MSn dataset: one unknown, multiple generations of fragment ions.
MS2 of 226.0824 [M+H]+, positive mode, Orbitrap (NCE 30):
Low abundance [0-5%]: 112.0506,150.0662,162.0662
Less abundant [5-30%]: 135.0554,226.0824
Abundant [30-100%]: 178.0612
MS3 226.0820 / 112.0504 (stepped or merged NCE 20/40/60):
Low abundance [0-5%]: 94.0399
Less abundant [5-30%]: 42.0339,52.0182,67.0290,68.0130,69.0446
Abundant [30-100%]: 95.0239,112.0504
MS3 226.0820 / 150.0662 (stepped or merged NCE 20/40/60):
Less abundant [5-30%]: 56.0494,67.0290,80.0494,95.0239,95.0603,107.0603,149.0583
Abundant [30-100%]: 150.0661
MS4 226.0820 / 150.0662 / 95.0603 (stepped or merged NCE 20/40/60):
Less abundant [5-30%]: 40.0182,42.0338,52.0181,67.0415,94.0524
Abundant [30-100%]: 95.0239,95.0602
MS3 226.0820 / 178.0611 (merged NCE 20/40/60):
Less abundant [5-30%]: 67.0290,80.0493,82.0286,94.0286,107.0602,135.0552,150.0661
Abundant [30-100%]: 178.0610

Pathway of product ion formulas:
C9H12N3O4+, minus C5H6O3 gives C4H6N3O+
C9H12N3O4+, minus C2H4O3 gives C7H8N3O+, minus C2HNO gives C5H7N2+
C9H12N3O4+, minus CH4O2 gives C8H8N3O2+
{"formula": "C9H11N3O4", "class": "Ethers", "smiles": "N=c1ccn2c(n1)OC1C(O)C(CO)OC12", "name": "Ancitabine"}
